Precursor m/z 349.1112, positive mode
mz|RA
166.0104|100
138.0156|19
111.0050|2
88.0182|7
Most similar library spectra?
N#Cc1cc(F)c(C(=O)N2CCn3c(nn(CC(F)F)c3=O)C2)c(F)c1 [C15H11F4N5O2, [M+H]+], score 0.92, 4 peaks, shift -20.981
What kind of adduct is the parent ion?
[M+H]+
Give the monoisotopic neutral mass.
348.1034
Give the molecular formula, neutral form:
C16H14F2N4O3
Top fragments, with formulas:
166.0104 C8H2F2NO+; 138.0156 C7H2F2N+
Predicted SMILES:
COC1CC(c2nc(C)no2)N(C(=O)c2c(F)cc(C#N)cc2F)C1
Instrument:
Bruker timsTOF Pro 2
Which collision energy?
60 eV
CCS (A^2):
177.6
